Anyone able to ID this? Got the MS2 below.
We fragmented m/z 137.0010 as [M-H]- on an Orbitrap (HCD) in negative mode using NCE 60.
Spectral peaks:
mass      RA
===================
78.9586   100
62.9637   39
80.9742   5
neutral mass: 138.0082
precursor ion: C3H6O4P-
fragments: 80.9742 H2O3P-; 78.9586 O3P-; 62.9637 O2P-
neutral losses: C3H6O2 (C3H6O2 (methyl acetate or propionic acid)) to 62.9637
diagnostic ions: 78.9586 = metaphosphate
formula: C3H7O4P
rdbe: 1
class: Organic acids and derivatives > Organic phosphonic acids and derivatives > Organic phosphonic acids
groups: epoxide
smiles: CC1OC1P(=O)(O)O
name: Fosfomycin
